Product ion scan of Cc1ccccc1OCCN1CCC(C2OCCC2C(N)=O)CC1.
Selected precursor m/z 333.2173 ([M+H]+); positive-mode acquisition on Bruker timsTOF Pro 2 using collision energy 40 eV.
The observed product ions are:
strong (>30%): 84.0815 [C5H10N+] 154.1238 [C9H16NO+] 164.1080 [C10H14NO+] 225.1607 [C12H21N2O2+] 333.2182 [C19H29N2O3+]
medium (5-30%): 91.0552 [C7H7+] 107.0864 [C8H11+] 108.0816 [C7H10N+] 112.0765 [C6H10NO+] 122.0974 [C8H12N+] 135.0815 [C9H11O+] 152.1080 [C9H14NO+] 153.0812 [C8H11NO2+] 170.1057 [C8H14N2O2+] 170.1183 [C9H16NO2+] 180.1390 [C11H18NO+] 182.1550 [C11H20NO+] 190.1235 [C12H16NO+] 208.1342 [C12H18NO2+] 316.1915 [C19H26NO3+]
CCS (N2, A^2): 181.3
